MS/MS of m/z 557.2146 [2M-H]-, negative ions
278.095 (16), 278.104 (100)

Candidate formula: C14H17NO5
Fragment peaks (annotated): 278.104 C14H16NO5-
Instrument: Bruker timsTOF Pro 2
CE: 20 eV
CCS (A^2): 234.0
